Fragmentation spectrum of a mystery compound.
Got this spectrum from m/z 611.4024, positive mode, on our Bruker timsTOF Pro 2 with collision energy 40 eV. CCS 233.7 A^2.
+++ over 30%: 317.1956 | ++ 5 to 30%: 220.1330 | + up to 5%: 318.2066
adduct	[2M+Na]+
neutral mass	294.2056
fragments	317.1956 C15H26N4NaO2+
formula	C15H26N4O2
rdbe	5
smiles	Cn1cnnc1CC1(O)CCCN(CCOC2CCC2)C1
name	1-(2-cyclobutoxyethyl)-3-[(4-methyl-4H-1,2,4-triazol-3-yl)methyl]piperidin-3-ol
